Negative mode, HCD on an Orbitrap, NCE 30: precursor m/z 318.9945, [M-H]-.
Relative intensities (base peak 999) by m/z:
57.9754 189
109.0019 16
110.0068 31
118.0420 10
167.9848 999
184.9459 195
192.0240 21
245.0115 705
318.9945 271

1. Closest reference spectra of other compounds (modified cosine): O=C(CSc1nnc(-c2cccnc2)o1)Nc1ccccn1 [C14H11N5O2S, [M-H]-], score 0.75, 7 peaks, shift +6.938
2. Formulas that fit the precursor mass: C10H7F3N4OS2 (+1.4 ppm), C9H9ClF4N2O2S (+2.6 ppm), C15H10ClO4P (+3.9 ppm), C15H4F4N2S (-4.2 ppm); 48 CHNOPSFCl formulas within 5 ppm
3. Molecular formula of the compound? C10H7F3N4OS2
4. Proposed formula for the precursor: C10H6F3N4OS2-
5. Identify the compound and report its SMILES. O=C(CSc1ccccn1)Nc1nnc(C(F)(F)F)s1
